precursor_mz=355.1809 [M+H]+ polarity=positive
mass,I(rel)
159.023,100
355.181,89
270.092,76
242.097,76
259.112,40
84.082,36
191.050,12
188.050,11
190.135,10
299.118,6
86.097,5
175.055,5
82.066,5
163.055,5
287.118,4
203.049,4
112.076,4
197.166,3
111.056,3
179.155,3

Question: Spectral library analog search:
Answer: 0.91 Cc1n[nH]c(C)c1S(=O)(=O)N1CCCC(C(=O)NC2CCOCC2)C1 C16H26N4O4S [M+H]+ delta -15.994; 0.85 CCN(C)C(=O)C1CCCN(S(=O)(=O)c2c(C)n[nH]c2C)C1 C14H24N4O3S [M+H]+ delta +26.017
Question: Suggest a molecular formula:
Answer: C16H26N4O3S
Question: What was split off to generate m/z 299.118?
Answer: C4H8
Question: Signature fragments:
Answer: 84.082 = tetrahydropyridinium (piperidine type)
Question: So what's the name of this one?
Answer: 1-[(3,5-dimethyl-1H-pyrazol-4-yl)sulfonyl]-3-(2-ethylazetidine-1-carbonyl)piperidine
Question: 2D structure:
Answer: CCC1CCN1C(=O)C1CCCN(S(=O)(=O)c2c(C)n[nH]c2C)C1
Question: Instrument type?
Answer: Bruker timsTOF Pro 2
Question: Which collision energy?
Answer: 20/40/60 eV combined
Question: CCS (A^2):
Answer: 181.8
